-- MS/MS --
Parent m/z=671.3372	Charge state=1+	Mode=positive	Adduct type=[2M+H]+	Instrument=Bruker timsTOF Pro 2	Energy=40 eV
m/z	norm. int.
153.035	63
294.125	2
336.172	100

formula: C17H22FN3O3
smiles: COc1ccc(C(=O)N2CCC3C(C2)NC(=O)N3C(C)C)c(F)c1
